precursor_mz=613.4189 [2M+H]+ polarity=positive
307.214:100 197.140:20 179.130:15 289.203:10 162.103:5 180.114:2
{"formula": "C16H26N4O2", "fragments": "307.214 C16H27N4O2+, 197.140 C9H17N4O+, 179.130 C9H15N4+", "smiles": "Cn1cnnc1C1CC(O)C(CNC(=O)C2CCCCC2)C1", "instrument": "Bruker timsTOF Pro 2", "collision_energy": "stepped 20/40/60 eV", "ccs": "248.3"}
